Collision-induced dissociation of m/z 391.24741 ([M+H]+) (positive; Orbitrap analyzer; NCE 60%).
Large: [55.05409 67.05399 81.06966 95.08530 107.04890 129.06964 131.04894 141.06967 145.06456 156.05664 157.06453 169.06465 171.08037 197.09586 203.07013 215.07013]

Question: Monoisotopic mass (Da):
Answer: 390.2406
Question: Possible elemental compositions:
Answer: C23H34O5 (-1.3 ppm), C17H35N4O4P (+1.4 ppm), C18H34F4O4 (+2.1 ppm), C24H35FOS (+2.2 ppm), C16H31FN6O4 (+2.7 ppm); 18 CHNOPSFCl formulas within 5 ppm
Question: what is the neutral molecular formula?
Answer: C23H34O5
Question: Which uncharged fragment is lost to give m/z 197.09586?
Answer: C9H22O4
Question: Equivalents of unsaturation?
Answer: 7
Question: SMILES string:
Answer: CCCCCC(O)CCC1C(O)CC2Cc3c(cccc3OCC(=O)O)CC21
Question: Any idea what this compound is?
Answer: Treprostinil
